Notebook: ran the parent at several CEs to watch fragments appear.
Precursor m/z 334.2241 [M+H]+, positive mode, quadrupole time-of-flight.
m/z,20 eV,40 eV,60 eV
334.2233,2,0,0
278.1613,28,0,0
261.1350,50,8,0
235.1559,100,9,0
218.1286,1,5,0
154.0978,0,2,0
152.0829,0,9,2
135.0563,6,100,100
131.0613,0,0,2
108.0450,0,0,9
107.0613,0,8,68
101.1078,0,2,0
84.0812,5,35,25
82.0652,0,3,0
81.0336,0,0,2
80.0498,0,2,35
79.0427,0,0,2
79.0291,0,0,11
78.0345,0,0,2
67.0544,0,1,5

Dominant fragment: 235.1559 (C12H19N4O+) at low energy, 135.0563 (C7H7N2O+) at high energy.
1. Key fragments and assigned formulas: 278.1613 C13H20N5O2+; 261.1350 C13H17N4O2+; 235.1559 C12H19N4O+; 135.0563 C7H7N2O+; 107.0613 C6H7N2+; 84.0812 C5H10N+; 80.0498 C5H6N+; 79.0291 C4H3N2+
2. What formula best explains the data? C17H27N5O2
3. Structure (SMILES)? CCc1ncncc1C(=O)NC1CCN(C(=O)NC(C)(C)C)CC1
4. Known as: N-[1-(tert-butylcarbamoyl)piperidin-4-yl]-4-ethylpyrimidine-5-carboxamide
